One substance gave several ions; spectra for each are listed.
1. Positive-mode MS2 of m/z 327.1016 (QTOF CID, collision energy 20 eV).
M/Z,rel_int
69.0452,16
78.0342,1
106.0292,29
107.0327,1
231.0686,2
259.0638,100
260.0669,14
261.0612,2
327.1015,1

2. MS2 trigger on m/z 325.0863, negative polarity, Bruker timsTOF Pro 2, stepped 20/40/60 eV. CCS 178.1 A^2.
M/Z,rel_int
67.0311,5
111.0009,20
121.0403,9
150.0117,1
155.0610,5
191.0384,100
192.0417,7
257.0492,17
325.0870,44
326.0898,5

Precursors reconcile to 326.0943 from 327.1016 as [M+H]+; 326.0936 from 325.0863 as [M-H]-.
Q: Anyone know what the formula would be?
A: C17H15ClN4O
Q: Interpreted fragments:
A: from the [M+H]+ precursor, 259.0638 C14H12ClN2O+, 106.0292 C6H4NO+, 69.0452 C3H5N2+
Q: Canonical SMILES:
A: c1cnccc1C(=O)NCC(c1ccc(Cl)cc1)n1ccnc1
